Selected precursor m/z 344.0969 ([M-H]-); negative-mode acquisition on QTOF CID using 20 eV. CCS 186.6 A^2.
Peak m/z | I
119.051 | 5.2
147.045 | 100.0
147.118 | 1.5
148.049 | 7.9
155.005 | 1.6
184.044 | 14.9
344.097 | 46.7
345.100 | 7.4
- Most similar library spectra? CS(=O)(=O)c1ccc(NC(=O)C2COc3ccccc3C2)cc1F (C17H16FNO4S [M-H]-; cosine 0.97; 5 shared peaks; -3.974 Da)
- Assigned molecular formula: C18H19NO4S
- Annotated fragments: 184.044 C8H10NO2S-; 147.045 C9H7O2-; 119.051 C8H7O-
- Degree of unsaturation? 10
- Structure, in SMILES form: C1(C(=O)Nc2ccc(S(=O)(=O)CC)cc2)COc2ccccc2C1
- What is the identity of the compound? N-[4-(ethanesulfonyl)phenyl]-3,4-dihydro-2H-1-benzopyran-3-carboxamide
